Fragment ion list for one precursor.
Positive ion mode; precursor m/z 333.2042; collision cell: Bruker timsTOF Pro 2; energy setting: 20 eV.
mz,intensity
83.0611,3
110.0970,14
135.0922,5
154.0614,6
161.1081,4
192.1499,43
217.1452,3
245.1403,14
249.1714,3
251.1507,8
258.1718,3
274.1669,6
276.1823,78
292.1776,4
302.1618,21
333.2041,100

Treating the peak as [M+H]+ leaves a neutral of 333.2042 - 1.0073 = 332.1969 Da.
Within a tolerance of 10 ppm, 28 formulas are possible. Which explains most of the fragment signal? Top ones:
C16H24N6O2 +2.6 ppm, 100%
C16H32N2OS2 +4.0 ppm, 70%
C11H25ClN10 +5.1 ppm, 93%
C14H23F3N6 +9.9 ppm, 72%
C16H24N6O2 explains m/z 258.1718 as C14H20N5+, a fragment for which C11H25ClN10 has no subformula.
Chosen: C16H24N6O2. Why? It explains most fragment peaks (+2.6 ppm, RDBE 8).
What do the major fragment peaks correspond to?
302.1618 C15H20N5O2+, loss of methylamine (CH5N)
276.1823 C14H22N5O+, loss of C2H3NO
274.1669 C14H20N5O+, loss of C2H5NO
251.1507 C12H19N4O2+, loss of C4H6N2
192.1499 C11H18N3+, loss of C5H7N3O2
154.0614 C6H8N3O2+, loss of C10H17N3
110.0970 C7H12N+, loss of C9H13N5O2
Confirmed: Cc1nonc1C(=O)N(C)CC1CCCN(C)C1c1ccnn1C (C16H24N6O2).
